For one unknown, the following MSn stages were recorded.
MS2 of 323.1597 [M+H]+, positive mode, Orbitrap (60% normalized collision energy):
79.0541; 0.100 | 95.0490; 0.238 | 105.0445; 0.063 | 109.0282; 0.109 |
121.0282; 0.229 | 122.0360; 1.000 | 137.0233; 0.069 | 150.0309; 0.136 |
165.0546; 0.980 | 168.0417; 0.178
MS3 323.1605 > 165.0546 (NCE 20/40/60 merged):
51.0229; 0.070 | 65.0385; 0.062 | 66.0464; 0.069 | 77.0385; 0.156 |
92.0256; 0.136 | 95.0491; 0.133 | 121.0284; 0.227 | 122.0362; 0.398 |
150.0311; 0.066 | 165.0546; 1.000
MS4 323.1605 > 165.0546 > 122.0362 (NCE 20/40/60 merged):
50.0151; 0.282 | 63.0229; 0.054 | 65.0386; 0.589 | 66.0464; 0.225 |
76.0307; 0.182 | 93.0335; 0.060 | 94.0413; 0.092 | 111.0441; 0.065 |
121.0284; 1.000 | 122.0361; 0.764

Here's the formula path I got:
C16H23N2O5+ -(C7H14N2O2)-> C9H9O3+ -(C2H3O)-> C7H6O2+
- Based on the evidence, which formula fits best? C16H22N2O5
- Connectivity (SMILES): COc1cccc(C(=O)N2CCN(C(C)C(=O)O)CC2)c1OC
